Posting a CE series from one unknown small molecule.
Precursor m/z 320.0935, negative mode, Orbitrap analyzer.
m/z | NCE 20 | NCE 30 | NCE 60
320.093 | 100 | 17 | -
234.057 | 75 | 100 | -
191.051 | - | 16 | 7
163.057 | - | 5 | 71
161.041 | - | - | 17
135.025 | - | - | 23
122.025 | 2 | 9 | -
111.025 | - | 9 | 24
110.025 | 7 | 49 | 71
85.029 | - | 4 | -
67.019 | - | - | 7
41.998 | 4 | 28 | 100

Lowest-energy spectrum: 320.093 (C16H15FNO5-) on top. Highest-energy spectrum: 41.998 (CNO-) on top.
1. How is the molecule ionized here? [M-H]-
2. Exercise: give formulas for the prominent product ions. 234.057 C12H9FNO3-, 191.051 C11H8FO2-, 163.057 C10H8FO-, 161.041 C10H6FO-, 111.025 C6H4FO-, 110.025 C5H4NO2-, 41.998 CNO-
3. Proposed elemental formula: C16H16FNO5
4. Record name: 3-({5-[(4-fluorophenoxy)methyl]furan-2-yl}formamido)butanoic acid
5. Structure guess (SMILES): CC(CC(=O)O)NC(=O)c1ccc(COc2ccc(F)cc2)o1
